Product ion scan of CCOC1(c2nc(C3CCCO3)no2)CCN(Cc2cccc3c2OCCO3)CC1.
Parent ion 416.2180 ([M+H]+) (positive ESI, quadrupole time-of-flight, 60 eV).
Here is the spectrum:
77.039 (15, C6H5+), 91.054 (10, C7H7+), 93.070 (8, C7H9+), 103.055 (9, C8H7+), 105.034 (11, C7H5O+), 107.050 (4, C7H7O+), 121.065 (7, C8H9O+), 123.045 (2, C7H7O2+), 131.050 (3, C9H7O+), 149.061 (100, C9H9O2+)
CCS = 206.0
